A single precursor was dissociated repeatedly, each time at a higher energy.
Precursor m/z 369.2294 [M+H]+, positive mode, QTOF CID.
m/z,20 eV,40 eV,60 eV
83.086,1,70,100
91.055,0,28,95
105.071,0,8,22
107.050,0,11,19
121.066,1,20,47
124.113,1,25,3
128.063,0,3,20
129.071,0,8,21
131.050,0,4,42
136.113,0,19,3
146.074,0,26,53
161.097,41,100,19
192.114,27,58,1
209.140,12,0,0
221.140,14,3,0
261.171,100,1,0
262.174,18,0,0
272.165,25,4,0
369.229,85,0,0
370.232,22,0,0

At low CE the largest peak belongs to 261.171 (C14H21N4O+); by high CE, 83.086 (C6H11+) is largest.
Question: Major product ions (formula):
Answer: 261.171 C14H21N4O+, 221.140 C11H17N4O+, 209.140 C10H17N4O+, 192.114 C10H14N3O+, 161.097 C11H13O+, 146.074 C8H8N3+, 136.113 C9H14N+, 131.050 C9H7O+
Question: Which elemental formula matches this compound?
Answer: C21H28N4O2
Question: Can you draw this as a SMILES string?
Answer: COc1ccccc1C1CCCN1C(=O)c1nnn(CC2CCCC2)c1C
